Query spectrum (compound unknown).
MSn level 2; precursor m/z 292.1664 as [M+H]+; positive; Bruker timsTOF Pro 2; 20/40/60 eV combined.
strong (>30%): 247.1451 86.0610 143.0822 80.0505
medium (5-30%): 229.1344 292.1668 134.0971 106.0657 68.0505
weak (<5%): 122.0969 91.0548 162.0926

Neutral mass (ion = [M+H]+): 292.1664 - 1.0073 = 291.1591 Da.
Q: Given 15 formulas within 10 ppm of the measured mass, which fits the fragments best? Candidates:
C8H21N9OS +0.5 ppm, 71%
C15H21N3O3 +2.9 ppm, 97%
C10H22ClN7O +5.8 ppm, 67%
C9H22N7O2P +6.4 ppm, 97%
C8H18FN9O2 +8.2 ppm, 58%
Tie-break: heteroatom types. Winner C15H21N3O3 (+2.9 ppm, RDBE 7); runner-up C9H22N7O2P needs more element kinds.
Observed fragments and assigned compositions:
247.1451 C14H19N2O2+, loss of formamide (or NH3 + CO) (CH3NO)
229.1344 C14H17N2O+, loss of CH5NO2
143.0822 C6H11N2O2+, loss of C9H11NO
134.0971 C9H12N+, loss of C6H10N2O3
106.0657 C7H8N+, loss of C8H14N2O3
86.0610 C4H8NO+, loss of C11H14N2O2
80.0505 C5H6N+, loss of C10H16N2O3
68.0505 C4H6N+, loss of C11H16N2O3
Bond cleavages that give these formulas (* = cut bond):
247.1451 *C1CC(O)CN1CC(=O)N(CC)c1ccccc1
229.1344 *C1CC(*)N(CC(=O)N(CC)c2ccccc2)C1
143.0822 *CN1CC(O)CC1C(N)=O
106.0657 *CN(*)c1ccccc1
Our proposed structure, c1ccccc1N(CC)C(=O)CN1CC(O)CC1C(N)=O, matches the formula C15H21N3O3.
